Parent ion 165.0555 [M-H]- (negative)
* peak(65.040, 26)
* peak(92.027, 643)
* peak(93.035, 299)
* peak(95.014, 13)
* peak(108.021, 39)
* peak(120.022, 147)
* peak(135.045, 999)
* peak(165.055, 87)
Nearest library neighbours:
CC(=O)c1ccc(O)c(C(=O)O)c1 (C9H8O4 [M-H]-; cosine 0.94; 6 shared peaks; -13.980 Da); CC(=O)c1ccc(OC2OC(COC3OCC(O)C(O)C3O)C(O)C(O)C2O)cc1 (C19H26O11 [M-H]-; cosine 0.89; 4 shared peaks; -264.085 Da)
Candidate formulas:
C7H12F2S (0.0 ppm), C9H10O3 (-1.3 ppm), C4H11ClN4O (+3.8 ppm)
Molecular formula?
C9H10O3
Class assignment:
Organic oxygen compounds / Organooxygen compounds
Assigned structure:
C(CO)C(=O)c1ccc(O)cc1
Molecule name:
3,4'-Dihydroxypropiophenone
Which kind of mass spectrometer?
Orbitrap ID-X, MSn scans merged into one pseudo-MS2
Collision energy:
merged NCE 20/30/40/60
